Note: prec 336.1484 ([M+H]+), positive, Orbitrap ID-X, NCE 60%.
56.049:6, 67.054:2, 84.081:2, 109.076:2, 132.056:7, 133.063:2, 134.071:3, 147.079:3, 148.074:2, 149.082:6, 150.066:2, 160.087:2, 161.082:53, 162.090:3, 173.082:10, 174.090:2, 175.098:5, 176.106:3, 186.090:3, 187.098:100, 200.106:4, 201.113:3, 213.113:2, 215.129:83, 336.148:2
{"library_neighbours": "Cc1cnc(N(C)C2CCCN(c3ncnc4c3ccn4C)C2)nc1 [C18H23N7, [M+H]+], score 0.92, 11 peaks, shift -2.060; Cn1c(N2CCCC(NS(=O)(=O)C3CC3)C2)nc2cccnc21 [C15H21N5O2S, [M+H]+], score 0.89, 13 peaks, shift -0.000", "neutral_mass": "335.1416", "candidate_formulas": "C15H21N5O2S (-1.4 ppm), C9H24Cl2FN7O (+2.3 ppm), C17H22ClN3O2 (+3.2 ppm), C23H17N3 (-3.4 ppm), C16H22N3O3P (+3.7 ppm); 22 CHNOPSFCl formulas within 5 ppm", "formula": "C15H21N5O2S", "fragments": "215.129 C12H15N4+, 187.098 C10H11N4+, 173.082 C9H9N4+, 161.082 C8H9N4+, 132.056 C7H6N3+", "smiles": "Cn1ccc2c(N3CCCC(NS(=O)(=O)C4CC4)C3)ncnc21"}
